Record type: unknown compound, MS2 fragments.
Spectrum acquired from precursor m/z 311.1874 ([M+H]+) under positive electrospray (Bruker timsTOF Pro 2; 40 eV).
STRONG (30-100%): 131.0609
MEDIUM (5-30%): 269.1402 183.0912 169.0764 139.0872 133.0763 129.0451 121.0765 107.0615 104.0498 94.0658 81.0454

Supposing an [M+H]+ ion, M works out to 311.1874 - 1.0073 = 310.1801 Da.
Note: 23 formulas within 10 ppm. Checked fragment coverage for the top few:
C15H23FN4O2 -1.2 ppm, 79%
C18H22N4O +2.5 ppm, 93%
C16H27N2O2P -2.9 ppm, 79%
C15H26N4OS -8.4 ppm, 79%
Most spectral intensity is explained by C18H22N4O; it sits at +2.5 ppm with RDBE 10.
Assign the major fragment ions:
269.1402 C15H17N4O+, loss of propene (C3H6)
183.0912 C12H11N2+, loss of C6H12N2O
139.0872 C7H11N2O+, loss of C11H12N2
131.0609 C8H7N2+, loss of C10H16N2O
121.0765 C7H9N2+, loss of C11H14N2O
94.0658 C6H8N+, loss of C12H15N3O
81.0454 C4H5N2+, loss of C14H18N2O
Fragment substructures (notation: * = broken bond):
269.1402 *n1cc(C2CN(c3ccc(C#N)cc3)CC2CO)cn1
183.0912 *CC1CN(c2ccc(C#N)cc2)CC1*
121.0765 *C(*)c1cnn(C(C)C)c1
Top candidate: 4-[(3S,4R)-3-(hydroxymethyl)-4-[1-(propan-2-yl)-1H-pyrazol-4-yl]pyrrolidin-1-yl]benzonitrile, C18H22N4O, SMILES CC(C)n1cc(C2CN(c3ccc(C#N)cc3)CC2CO)cn1
